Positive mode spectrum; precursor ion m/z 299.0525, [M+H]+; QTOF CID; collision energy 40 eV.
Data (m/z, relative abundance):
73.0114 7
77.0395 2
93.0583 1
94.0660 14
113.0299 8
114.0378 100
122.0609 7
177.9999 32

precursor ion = C12H15N2O3S2+
fragments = 177.9999 C5H8NO2S2+; 122.0609 C7H8NO+; 114.0378 C5H8NS+; 113.0299 C5H7NS+; 94.0660 C6H8N+
formula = C12H14N2O3S2
smiles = Cc1nc(C)c(S(=O)(=O)Nc2c(C)cccc2O)s1
